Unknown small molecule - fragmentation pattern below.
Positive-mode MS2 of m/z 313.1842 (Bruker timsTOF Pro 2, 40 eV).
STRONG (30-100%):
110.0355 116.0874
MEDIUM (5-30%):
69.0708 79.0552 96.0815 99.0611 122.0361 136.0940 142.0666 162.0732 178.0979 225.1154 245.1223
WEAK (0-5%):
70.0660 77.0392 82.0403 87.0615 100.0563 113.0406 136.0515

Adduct [M+H]+ -> M = 313.1842 - 1.0073 = 312.1769 Da
10 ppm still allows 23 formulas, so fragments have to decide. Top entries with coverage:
C10H20N10O2 -0.5 ppm, 67%
C15H22F2N4O +2.4 ppm, 100%
C8H19F3N10 +7.4 ppm, 67%
The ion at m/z 116.0874 discriminates the candidates: C15H22F2N4O gives C6H11FN+, while C10H20N10O2 offers no subformula.
The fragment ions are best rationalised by C15H22F2N4O (delta +2.4 ppm, RDBE 6).
Peak-by-peak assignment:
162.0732 C7H10F2NO+, loss of C8H13N3
136.0940 C6H12F2N+, loss of C9H11N3O
116.0874 C6H11FN+, loss of C9H12FN3O
110.0355 C4H4N3O+, loss of C11H19F2N
96.0815 C6H10N+, loss of C9H13F2N3O
Give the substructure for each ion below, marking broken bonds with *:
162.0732 *C(=O)N1CCC(F)(F)C(C)C1
136.0940 *N1CCC(F)(F)C(C)C1
110.0355 *C(=O)Nc1cnn(*)c1
Record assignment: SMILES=N(C(=O)N1CCC(F)(F)C(C)C1)c1cnn(C(C)C2CC2)c1; formula=C15H22F2N4O
